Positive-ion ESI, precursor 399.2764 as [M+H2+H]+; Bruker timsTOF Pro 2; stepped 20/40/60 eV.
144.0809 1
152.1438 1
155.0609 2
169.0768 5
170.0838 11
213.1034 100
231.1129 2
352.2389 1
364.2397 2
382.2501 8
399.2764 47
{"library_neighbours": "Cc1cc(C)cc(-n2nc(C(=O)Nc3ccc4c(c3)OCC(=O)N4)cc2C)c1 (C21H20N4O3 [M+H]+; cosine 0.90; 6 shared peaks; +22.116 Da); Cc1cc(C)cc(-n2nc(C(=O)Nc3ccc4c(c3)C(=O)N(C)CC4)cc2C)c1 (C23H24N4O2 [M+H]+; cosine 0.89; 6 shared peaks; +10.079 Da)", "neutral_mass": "396.2525", "formula": "C23H32N4O2", "fragments": "382.2501 C23H32N3O2+; 213.1034 C13H13N2O+; 170.0838 C11H10N2+; 169.0768 C11H9N2+", "neutral_losses": "H3N (ammonia) to 382.2501", "smiles": "Cc1cc(C)cc(-n2nc(C(=O)N3CCCC(C4CC(N)CCO4)C3)cc2C)c1"}
